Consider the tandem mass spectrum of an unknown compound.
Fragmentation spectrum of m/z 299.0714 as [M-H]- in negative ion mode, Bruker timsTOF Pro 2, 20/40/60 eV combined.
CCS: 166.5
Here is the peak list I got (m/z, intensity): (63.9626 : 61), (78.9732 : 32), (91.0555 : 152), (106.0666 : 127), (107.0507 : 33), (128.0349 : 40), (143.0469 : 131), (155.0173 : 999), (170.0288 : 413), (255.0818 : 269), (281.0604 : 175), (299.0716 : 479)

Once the [M-H]- adduct is accounted for, M = 299.0714 + 1.0073 = 300.0787 Da.
Searched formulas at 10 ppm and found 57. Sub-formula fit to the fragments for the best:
C9H17FN2O6S -1.5 ppm, 100%
C12H16N2O5S +2.3 ppm, 100%
C10H18F2N2O2S2 +3.0 ppm, 100%
Parsimony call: C12H16N2O5S (+2.3 ppm, RDBE 6) beats C9H17FN2O6S, which covers the fragments equally but needs more heteroatom kinds.
Observed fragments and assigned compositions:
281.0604 C12H13N2O4S-, loss of water (H2O)
255.0818 C11H15N2O3S-, loss of carbon dioxide (CO2)
170.0288 C7H8NO2S-, loss of pyroglutamic acid (C5H7NO3)
155.0173 C7H7O2S-, loss of C5H8N2O3
143.0469 C5H7N2O3-, loss of C7H8O2S
128.0349 C5H6NO3-, loss of C7H9NO2S
91.0555 C7H7-, loss of C5H8N2O5S
78.9732 HNO2S-, loss of C12H14NO3
63.9626 O2S-, loss of C12H15N2O3
Substructure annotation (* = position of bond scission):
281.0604 *C(=O)C(CCC(N)=O)NS(=O)(=O)c1ccc(C)cc1
255.0818 *C(CCC(N)=O)NS(=O)(=O)c1ccc(C)cc1
170.0288 *NS(=O)(=O)c1ccc(C)cc1
155.0173 *S(=O)(=O)c1ccc(C)cc1
Confirmed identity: 4-carbamoyl-2-(4-methylbenzenesulfonamido)butanoic acid, C12H16N2O5S, N(C(CCC(N)=O)C(=O)O)S(=O)(=O)c1ccc(C)cc1
